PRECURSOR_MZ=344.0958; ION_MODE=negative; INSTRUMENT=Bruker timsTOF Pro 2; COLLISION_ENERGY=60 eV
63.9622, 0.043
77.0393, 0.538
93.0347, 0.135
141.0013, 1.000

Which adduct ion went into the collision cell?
[M-H]-
What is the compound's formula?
C18H19NO4S
Formula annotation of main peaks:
141.0013 C6H5O2S-, 77.0393 C6H5-, 63.9622 O2S-
State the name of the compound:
N-{2-[(benzenesulfonyl)methyl]phenyl}oxolane-3-carboxamide
Suggested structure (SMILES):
O=C(Nc1ccccc1CS(=O)(=O)c1ccccc1)C1CCOC1
